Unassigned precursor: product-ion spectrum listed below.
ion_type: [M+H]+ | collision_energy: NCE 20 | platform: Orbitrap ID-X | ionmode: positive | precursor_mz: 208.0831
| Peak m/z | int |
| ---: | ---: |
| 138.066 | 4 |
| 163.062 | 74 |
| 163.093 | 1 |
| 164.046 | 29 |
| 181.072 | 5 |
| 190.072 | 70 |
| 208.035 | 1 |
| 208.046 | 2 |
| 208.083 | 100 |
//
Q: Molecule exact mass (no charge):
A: 207.0756
Q: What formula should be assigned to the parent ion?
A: C8H10N5O2+
Q: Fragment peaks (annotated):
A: 190.072 C8H8N5O+
Q: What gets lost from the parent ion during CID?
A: H2O (water) to 190.072
Q: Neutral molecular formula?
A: C8H9N5O2
Q: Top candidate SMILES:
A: Cc1nn(C)c(-n2cncn2)c1C(=O)O
Q: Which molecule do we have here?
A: 1,3-dimethyl-5-(1H-1,2,4-triazol-1-yl)-1H-pyrazole-4-carboxylic acid
